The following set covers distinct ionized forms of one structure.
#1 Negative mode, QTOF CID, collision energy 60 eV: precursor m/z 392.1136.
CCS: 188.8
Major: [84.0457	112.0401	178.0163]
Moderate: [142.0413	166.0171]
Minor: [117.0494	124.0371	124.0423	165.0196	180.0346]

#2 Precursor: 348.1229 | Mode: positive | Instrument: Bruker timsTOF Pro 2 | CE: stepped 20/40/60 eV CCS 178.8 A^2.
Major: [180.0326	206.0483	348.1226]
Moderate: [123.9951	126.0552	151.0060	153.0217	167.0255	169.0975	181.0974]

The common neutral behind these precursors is 347.1154 from 392.1136 as [M+HCOO]-, 347.1156 from 348.1229 as [M+H]+.
Elemental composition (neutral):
C16H18ClN5O2
Which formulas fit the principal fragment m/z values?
from the [M+H]+ precursor, 206.0483 C10H9ClN3+, 180.0326 C8H7ClN3+, 153.0217 C7H6ClN2+, 151.0060 C7H4ClN2+, 126.0552 C6H8NO2+
Putative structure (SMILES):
CNC(=O)C1CC(=O)N(C2CN(c3ncc(Cl)c(C)c3C#N)C2)C1
